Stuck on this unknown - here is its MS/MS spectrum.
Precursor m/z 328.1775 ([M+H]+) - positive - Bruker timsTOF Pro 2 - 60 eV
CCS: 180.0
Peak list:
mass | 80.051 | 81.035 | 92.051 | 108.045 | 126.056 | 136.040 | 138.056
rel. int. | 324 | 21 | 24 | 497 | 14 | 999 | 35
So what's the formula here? C17H21N5O2. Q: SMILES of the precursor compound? CCCOc1nc(C)ccc1C(=O)Nc1nn(C(C)C)cc1C#N.
